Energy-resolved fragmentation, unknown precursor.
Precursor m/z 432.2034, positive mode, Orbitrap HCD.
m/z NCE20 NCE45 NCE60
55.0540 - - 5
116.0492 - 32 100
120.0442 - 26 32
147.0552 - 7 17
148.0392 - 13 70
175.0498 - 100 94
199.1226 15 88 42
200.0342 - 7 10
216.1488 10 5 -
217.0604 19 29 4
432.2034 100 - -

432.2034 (C24H26N5O3+) is most intense at low collision energy but is overtaken by 116.0492 (C8H6N+) at high collision energy.
{"adduct": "[M+H]+", "fragments": "217.0604 C11H9N2O3+; 200.0342 C11H6NO3+; 199.1226 C13H15N2+; 175.0498 C9H7N2O2+; 148.0392 C8H6NO2+; 147.0552 C8H7N2O+; 120.0442 C7H6NO+; 116.0492 C8H6N+", "formula": "C24H25N5O3", "smiles": "N#Cc1ccc(CN2CCC(NC(=O)CC3NC(=O)c4ccccc4NC3=O)CC2)cc1"}
